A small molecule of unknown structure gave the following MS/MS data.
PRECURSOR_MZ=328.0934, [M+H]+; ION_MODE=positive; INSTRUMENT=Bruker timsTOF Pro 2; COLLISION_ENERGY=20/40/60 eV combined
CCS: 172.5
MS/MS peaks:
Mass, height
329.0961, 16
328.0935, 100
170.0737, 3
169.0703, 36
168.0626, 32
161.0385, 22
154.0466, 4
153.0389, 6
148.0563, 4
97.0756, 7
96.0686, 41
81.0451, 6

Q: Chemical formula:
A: C14H15F2N3O2S
Q: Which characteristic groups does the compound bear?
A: aniline nitrogen; sulfonamide; benzene ring; pyrazole; aryl fluoride
Q: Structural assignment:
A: CCn1cc(S(=O)(=O)N2CCCc3cc(F)c(F)cc32)cn1
